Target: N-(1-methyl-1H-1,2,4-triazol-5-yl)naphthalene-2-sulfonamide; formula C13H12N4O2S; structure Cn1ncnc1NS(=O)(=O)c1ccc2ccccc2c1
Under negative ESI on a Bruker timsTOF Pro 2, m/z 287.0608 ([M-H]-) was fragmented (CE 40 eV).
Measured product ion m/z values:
s (>30%): 167.062,231.024,96.045,127.056,97.052,143.050
m (5-30%): 95.037,207.068
CCS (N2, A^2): 165.4
